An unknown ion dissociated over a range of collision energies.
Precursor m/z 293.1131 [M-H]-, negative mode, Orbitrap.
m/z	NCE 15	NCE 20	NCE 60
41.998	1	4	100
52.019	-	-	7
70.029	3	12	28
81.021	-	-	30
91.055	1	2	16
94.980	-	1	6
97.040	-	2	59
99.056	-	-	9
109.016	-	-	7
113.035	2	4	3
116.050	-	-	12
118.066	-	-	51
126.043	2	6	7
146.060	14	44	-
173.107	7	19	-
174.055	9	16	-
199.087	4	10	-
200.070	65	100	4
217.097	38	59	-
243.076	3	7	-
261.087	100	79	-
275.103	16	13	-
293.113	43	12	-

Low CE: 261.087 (C13H13N2O4-) most intense. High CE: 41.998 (CNO-) most intense.
fragments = 275.103 C14H15N2O4-; 261.087 C13H13N2O4-; 217.097 C12H13N2O2-; 200.070 C12H10NO2-; 199.087 C12H11N2O-; 174.055 C10H8NO2-; 173.107 C11H13N2-; 146.060 C9H8NO-
formula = C14H18N2O5
smiles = COC(=O)C(Cc1ccccc1)NC(=O)C(N)CC(=O)O
name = aspartame
